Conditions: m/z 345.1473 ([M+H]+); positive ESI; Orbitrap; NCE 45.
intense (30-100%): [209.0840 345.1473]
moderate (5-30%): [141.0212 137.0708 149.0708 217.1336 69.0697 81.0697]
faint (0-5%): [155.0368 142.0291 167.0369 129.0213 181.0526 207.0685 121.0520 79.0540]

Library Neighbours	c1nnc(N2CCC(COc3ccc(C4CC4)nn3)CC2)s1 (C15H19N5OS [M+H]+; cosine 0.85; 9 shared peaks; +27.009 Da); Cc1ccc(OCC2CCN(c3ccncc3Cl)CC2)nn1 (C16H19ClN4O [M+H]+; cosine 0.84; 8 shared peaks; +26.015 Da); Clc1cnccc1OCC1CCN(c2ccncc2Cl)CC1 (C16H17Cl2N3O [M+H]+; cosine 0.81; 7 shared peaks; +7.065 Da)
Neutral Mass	344.1404
Candidate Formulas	C10H25ClN6O3S (+0.8 ppm), C18H21ClN4O (-1.1 ppm), C9H25N6O4PS (+1.3 ppm), C15H24N2O5S (-1.7 ppm), C21H19F3O (+3.6 ppm); 35 CHNOPSFCl formulas within 5 ppm
Formula	C18H21ClN4O
Groups	pyridine; piperidine; aryl chloride
Smiles	O=c1ccc(C2CC2)nn1CC1CCN(c2ccncc2Cl)CC1
